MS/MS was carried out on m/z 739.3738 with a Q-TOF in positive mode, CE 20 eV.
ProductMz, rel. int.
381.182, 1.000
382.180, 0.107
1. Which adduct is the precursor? [2M+Na]+
2. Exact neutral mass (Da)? 358.1917
3. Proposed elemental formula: C18H23FN6O
